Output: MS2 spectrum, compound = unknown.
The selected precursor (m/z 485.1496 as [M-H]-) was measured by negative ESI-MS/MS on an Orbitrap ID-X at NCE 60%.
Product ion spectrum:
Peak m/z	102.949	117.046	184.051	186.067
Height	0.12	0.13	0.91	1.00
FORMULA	C26H23ClN6O2
RDBE	18
GROUPS	amide; benzene ring; aryl chloride
NAME	Wander
SMILES	O=C(Nc1ccc(C2=NCCN2)cc1)c1ccc(C(=O)Nc2ccc(C3=NCCN3)cc2)c(Cl)c1
